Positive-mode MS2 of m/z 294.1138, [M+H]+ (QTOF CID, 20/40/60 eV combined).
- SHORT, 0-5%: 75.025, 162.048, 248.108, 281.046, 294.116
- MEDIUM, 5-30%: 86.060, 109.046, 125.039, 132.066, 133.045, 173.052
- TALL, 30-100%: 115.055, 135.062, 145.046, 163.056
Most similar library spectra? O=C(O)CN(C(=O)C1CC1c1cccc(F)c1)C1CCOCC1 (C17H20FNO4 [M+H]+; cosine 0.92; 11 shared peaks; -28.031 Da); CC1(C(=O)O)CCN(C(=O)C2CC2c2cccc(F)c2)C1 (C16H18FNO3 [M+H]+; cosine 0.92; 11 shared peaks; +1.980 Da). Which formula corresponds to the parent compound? C15H16FNO4. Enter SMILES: O=C(O)C1COCCN1C(=O)C1CC1c1ccc(F)cc1.
